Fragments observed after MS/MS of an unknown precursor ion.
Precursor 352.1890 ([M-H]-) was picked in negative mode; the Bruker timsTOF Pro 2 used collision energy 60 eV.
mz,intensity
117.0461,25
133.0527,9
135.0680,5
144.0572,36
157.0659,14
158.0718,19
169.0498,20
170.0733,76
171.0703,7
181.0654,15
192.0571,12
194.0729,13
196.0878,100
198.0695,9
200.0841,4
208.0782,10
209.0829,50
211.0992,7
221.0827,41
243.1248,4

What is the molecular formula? C18H23N7O. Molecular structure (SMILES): CCn1ncnc1CN1CC(OC)CC1c1nc(-c2cccnc2)c[nH]1.
